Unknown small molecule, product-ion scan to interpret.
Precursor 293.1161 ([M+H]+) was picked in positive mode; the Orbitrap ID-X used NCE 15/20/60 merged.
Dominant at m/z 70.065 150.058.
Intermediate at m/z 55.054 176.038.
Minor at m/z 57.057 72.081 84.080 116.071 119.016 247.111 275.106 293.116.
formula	C11H20N2O5S
smiles	CC(C)C(NC(=O)N(C)C1CCS(=O)(=O)C1)C(=O)O
name	(2R)-2-{[(1,1-dioxo-1lambda6-thiolan-3-yl)(methyl)carbamoyl]amino}-3-methylbutanoic acid
